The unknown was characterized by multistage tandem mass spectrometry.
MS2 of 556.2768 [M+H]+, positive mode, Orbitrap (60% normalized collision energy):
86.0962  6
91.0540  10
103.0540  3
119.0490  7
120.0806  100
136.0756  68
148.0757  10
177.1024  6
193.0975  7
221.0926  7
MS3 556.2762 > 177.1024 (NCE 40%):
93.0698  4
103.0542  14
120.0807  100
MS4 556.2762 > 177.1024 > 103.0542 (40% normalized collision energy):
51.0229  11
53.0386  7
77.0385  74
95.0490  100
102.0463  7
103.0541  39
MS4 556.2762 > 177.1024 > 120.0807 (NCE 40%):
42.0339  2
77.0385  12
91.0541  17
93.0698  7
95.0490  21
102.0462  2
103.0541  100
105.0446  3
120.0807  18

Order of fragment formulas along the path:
C28H38N5O7+ -(C18H25N3O6)-> C10H13N2O+ -(C2H6N2O)-> C8H7+
C28H38N5O7+ -(C18H25N3O6)-> C10H13N2O+ -(C2H3NO)-> C8H10N+
formula: C28H37N5O7
np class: Amino acids and Peptides; Small peptides; Tripeptides
name: Leu-enkephalin
smiles: CC(C)CC(NC(=O)C(Cc1ccccc1)NC(=O)CNC(=O)CNC(=O)C(N)Cc1ccc(O)cc1)C(=O)O
